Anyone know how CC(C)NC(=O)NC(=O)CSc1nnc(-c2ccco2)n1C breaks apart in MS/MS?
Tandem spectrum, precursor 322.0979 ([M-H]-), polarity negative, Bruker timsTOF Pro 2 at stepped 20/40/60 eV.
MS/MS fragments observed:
148.0521(0.15) (C7H6N3O-)
163.0623(0.06)
164.9986(0.02)
180.0237(1.00) (C7H6N3OS-)
237.0452(0.41) (C9H9N4O2S-)
322.0992(0.03) (C13H16N5O3S-)
CCS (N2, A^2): 176.0
